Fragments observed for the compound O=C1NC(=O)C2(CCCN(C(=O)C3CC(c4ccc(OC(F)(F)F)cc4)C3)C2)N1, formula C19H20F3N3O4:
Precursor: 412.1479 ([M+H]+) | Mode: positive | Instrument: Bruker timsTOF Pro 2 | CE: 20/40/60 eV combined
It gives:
MZ: 109.0450, 125.0712, 127.0546, 128.0623, 129.0702, 134.0529, 141.0661, 149.0765, 153.0662, 170.0931, 175.0372, 187.0374, 200.0449, 215.0683, 243.0634, 412.1485
relative abundance: 13, 5, 8, 14, 26, 3, 9, 9, 3, 76, 37, 3, 6, 100, 9, 45
label: -, C6H9N2O+, C10H7+, -, C10H9+, -, C6H9N2O2+, -, C7H9N2O2+, -, C8H6F3O+, C9H6F3O+, -, C11H10F3O+, C12H10F3O2+, C19H21F3N3O4+
Collision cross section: 196.9
